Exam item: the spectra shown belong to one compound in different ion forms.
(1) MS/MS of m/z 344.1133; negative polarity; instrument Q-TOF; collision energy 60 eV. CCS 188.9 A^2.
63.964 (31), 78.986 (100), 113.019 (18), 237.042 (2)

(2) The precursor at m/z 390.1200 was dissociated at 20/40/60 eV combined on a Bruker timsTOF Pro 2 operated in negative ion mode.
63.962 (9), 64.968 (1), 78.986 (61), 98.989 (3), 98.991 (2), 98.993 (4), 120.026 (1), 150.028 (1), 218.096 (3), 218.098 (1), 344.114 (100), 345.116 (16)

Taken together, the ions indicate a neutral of 345.1206 from 344.1133 as [M-H]-, 345.1218 from 390.1200 as [M+HCOO]-.
{"formula": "C16H21F2NO3S", "fragments": "from the [M+HCOO]- precursor, 344.114 C16H20F2NO3S-; 78.986 CH3O2S-; 63.962 O2S-", "smiles": "CS(=O)(=O)CCC(=O)NC(c1ccc(F)cc1F)C1CCCC1"}
